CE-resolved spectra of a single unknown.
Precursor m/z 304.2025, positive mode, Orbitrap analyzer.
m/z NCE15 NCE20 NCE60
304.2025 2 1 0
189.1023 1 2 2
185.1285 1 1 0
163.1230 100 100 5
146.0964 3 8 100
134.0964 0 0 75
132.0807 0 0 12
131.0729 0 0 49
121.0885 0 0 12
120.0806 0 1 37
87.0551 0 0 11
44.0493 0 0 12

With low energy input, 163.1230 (C10H15N2+) is the prominent product ion; with high energy input, 146.0964 (C10H12N+) is.
ADDUCT	[M+H]+
FORMULA	C17H25N3O2
SMILES	CN1CCN(C(=O)NC2CCC(O)CC2)Cc2ccccc21
